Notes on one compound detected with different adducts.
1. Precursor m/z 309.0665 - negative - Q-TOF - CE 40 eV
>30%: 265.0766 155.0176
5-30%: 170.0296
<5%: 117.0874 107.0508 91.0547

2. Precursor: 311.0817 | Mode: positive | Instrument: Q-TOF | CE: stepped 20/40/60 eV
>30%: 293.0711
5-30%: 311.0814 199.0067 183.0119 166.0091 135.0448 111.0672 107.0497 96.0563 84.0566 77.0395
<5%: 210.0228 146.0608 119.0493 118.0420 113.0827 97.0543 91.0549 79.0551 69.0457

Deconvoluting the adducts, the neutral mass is 310.0738 from 309.0665 as [M-H]-, 310.0744 from 311.0817 as [M+H]+.
1. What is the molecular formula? C12H14N4O4S
2. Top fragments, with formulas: from the [M-H]- precursor, 265.0766 C11H13N4O2S-, 170.0296 C7H8NO2S-, 155.0176 C7H7O2S-, 107.0508 C7H7O-, 91.0547 C7H7-
3. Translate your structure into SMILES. Cc1ccc(C(=O)O)c(S(=O)(=O)NCc2nncn2C)c1
